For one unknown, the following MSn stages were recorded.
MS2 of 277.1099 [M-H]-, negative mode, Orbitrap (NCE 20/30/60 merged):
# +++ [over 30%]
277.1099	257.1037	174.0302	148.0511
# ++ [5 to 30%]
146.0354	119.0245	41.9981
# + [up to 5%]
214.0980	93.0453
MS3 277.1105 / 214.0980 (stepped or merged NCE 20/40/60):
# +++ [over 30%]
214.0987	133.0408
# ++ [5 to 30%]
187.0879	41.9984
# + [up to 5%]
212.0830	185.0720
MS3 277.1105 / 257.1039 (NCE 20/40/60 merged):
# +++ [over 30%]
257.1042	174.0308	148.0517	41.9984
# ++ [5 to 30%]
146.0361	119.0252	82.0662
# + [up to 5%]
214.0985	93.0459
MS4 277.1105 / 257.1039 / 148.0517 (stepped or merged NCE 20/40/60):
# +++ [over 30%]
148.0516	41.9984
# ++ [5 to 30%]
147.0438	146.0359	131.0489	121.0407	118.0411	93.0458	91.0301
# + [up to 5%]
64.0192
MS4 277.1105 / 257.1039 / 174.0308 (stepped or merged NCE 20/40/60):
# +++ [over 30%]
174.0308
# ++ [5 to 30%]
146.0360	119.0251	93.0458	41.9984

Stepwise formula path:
C13H14FN4O2-, minus CH2FNO gives C12H12N3O-
C13H14FN4O2-, minus FH gives C13H13N4O2-, minus C6H7NO gives C7H6N3O-
C13H14FN4O2-, minus FH gives C13H13N4O2-, minus C5H9N gives C8H4N3O2-
Formula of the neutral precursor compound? C13H15FN4O2
What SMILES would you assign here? O=C1NCc2cc(NC(=O)N3CCCC(F)C3)cnc21
